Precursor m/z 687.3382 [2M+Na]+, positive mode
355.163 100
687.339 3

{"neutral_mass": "332.1736", "formula": "C18H24N2O4", "instrument": "Bruker timsTOF Pro 2", "collision_energy": "stepped 20/40/60 eV", "ccs": "261.3"}
